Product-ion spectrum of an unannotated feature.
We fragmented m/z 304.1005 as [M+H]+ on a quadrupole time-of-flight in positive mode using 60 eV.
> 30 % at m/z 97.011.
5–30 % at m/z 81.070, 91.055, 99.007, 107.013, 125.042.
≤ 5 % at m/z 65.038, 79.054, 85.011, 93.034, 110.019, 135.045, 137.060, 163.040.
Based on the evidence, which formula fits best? C16H17NO3S
Proposed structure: CCC(NC(=O)c1ccc2c(c1)OCCO2)c1cccs1
